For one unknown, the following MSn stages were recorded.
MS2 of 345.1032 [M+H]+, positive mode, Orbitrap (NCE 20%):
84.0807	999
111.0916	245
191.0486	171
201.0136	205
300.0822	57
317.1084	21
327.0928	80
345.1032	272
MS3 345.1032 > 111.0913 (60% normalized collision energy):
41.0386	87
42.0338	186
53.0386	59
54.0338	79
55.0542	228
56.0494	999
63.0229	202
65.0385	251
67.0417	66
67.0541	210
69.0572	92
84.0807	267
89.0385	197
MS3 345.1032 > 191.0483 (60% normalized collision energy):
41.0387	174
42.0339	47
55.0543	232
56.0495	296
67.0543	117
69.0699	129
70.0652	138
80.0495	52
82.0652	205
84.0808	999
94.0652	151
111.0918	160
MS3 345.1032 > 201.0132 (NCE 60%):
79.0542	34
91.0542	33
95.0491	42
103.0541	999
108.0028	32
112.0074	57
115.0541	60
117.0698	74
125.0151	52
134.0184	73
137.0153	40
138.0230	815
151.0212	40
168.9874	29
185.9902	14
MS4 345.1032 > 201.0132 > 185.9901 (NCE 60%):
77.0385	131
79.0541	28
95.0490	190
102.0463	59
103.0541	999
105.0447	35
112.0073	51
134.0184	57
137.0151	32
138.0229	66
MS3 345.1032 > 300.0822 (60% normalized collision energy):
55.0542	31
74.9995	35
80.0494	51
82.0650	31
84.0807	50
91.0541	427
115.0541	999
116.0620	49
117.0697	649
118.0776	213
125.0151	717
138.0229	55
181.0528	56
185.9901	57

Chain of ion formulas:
C15H22ClN2O3S+ -(C9H11ClO3S)-> C6H11N2+
C15H22ClN2O3S+ -(C9H11Cl)-> C6H11N2O3S+
C15H22ClN2O3S+ -(C6H12N2O2)-> C9H10ClOS+ -(CH3)-> C8H7ClOS+
C15H22ClN2O3S+ -(CH3NO)-> C14H19ClNO2S+
{"formula": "C15H21ClN2O3S", "smiles": "CC(C)c1ccc(Cl)c(S(=O)(=O)NC2CCCCNC2=O)c1"}
